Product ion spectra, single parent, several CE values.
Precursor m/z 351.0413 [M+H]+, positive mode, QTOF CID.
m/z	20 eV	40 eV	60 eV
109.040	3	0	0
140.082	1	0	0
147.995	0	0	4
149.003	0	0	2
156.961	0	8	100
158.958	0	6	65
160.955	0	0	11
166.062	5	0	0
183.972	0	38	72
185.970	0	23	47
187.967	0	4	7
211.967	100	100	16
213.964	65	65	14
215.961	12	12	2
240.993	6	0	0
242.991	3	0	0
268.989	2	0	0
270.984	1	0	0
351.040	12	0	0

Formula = C15H12Cl2N4O2
Smiles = O=C(NCc1nc(C2CC2)no1)c1[nH]c2ccc(Cl)cc2c1Cl
